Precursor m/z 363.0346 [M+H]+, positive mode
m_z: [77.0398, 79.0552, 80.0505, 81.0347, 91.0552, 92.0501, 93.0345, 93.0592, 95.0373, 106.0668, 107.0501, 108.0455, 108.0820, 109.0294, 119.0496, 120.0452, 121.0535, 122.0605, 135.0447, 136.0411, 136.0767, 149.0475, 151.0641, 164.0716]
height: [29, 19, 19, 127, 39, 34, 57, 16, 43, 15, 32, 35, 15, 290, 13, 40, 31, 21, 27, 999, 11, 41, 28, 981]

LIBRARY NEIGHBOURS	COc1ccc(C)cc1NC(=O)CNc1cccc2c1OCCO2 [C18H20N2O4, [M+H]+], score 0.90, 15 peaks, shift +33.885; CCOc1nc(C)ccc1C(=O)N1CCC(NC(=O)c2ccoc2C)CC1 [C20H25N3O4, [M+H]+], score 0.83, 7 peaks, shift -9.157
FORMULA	C16H15BrN2O3
SMILES	O=C(CNc1cccc2c1OCCO2)Nc1ccc(Br)cc1
NAME	N-(4-bromophenyl)-2-[(2,3-dihydro-1,4-benzodioxin-5-yl)amino]acetamide
INSTRUMENT	Bruker timsTOF Pro 2
COLLISION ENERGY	60 eV
CCS	178.7
